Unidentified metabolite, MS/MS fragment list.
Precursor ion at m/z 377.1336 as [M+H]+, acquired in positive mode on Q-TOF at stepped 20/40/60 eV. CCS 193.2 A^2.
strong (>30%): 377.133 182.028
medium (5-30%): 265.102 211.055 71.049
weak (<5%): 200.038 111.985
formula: C19H21FN2O3S
smiles: O=C(c1csc(C2CCCO2)n1)N1CCC(Oc2ccc(F)cc2)CC1
